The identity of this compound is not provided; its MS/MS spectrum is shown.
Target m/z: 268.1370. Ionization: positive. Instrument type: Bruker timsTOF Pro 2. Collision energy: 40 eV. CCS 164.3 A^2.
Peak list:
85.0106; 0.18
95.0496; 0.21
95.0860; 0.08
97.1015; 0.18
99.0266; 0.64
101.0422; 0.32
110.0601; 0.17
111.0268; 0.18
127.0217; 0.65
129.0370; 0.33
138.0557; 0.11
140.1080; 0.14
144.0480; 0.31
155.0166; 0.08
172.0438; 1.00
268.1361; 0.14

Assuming [M+H]+, what neutral mass results? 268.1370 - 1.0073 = 267.1297 Da.
For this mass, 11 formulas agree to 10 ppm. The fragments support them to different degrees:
C14H21NO2S +1.6 ppm, 100%
C9H22ClN5S +4.8 ppm, 75%
C7H18FN7OS +7.4 ppm, 73%
m/z 140.1080: C8H14NO+ (C14H21NO2S); unassigned (C9H22ClN5S).
Fragment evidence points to C14H21NO2S; deviation +1.6 ppm, 5 rings plus double bonds.
Interpretation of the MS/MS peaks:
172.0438 C7H10NO2S+, loss of C7H12
129.0370 C6H9OS+, loss of C8H13NO
127.0217 C6H7OS+, loss of C8H15NO
101.0422 C5H9S+, loss of C9H13NO2
99.0266 C5H7S+, loss of C9H15NO2
Substructure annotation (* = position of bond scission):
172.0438 *N1C(=O)CC2(CCSC2)C1=O
101.0422 *CC1(*)CCSC1
99.0266 *CC1(*)CCSC1
ID: O=C1CC2(CCSC2)C(=O)N1CCC1CCCC1  FORMULA: C14H21NO2S
